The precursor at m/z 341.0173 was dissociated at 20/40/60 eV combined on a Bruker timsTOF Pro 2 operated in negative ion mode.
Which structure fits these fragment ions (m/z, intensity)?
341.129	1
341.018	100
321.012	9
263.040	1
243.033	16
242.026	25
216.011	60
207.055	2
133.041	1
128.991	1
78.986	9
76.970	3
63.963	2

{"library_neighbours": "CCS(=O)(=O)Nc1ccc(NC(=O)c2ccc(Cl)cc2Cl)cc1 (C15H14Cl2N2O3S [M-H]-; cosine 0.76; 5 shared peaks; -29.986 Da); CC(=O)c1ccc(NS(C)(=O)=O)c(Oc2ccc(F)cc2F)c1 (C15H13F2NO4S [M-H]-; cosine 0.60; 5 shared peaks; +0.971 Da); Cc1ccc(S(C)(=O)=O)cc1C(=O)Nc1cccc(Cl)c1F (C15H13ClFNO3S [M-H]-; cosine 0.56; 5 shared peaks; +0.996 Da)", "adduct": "[M-H]-", "candidate_formulas": "C14H12ClFN2O3S (+1.3 ppm), C7H14F3N2O6PS (-4.8 ppm), C10H18Cl2F2O4S (-7.4 ppm); 140 CHNOPSFCl formulas within 10 ppm", "formula": "C14H12ClFN2O3S", "fragments": "321.012 C14H10ClN2O3S-; 243.033 C13H8ClN2O-; 78.986 CH3O2S-", "rdbe": "9", "smiles": "CS(=O)(=O)Nc1ccc(NC(=O)c2ccc(Cl)cc2F)cc1"}
